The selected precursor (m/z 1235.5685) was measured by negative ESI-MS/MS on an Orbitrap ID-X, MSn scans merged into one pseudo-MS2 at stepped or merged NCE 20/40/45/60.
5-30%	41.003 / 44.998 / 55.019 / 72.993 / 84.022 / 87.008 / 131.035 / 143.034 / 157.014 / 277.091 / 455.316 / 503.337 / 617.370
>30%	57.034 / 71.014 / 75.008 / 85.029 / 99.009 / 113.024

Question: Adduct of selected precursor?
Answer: [M-H]-
Question: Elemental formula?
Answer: C58H92O28
Question: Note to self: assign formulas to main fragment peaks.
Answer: 113.024 C5H5O3-; 85.029 C4H5O2-; 75.008 C2H3O3-
Question: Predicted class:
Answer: Lipids and lipid-like molecules > Prenol lipids > Terpene glycosides
Question: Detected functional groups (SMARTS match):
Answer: carboxylic acid, ester, alcohol, glycoside
Question: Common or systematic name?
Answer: Butyroside C
Question: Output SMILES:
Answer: CC1OC(OC2C(O)COC(OC3C(C)OC(OC4C(OC(=O)C56CCC(C)(C)CC5C5=CCC7C8(C)CC(O)C(OC9OC(C(=O)O)C(O)C(O)C9O)C(C)(CO)C8C(O)CC7(C)C5(C)CC6)OCC(O)C4O)C(O)C3O)C2O)C(O)C(O)C1O
Question: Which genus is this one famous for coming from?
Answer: Mimusops
